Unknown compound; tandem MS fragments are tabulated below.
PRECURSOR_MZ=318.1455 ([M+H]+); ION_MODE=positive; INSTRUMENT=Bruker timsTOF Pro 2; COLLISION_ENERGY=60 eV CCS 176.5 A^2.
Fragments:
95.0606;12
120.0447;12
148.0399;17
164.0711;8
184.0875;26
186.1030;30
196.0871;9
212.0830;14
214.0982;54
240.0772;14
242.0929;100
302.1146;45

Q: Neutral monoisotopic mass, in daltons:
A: 317.1376
Q: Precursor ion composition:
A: C16H20N3O4+
Q: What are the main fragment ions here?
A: 302.1146 C15H16N3O4+; 242.0929 C13H12N3O2+; 214.0982 C12H12N3O+
Q: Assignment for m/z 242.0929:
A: C13H12N3O2+
Q: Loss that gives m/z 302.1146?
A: CH4
Q: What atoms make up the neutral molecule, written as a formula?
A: C16H19N3O4
Q: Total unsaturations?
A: 9
Q: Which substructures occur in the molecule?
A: ester, methoxy, benzene ring
Q: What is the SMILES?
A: COC(=O)C1CCn2c(nnc2-c2ccc(OC)c(OC)c2)C1
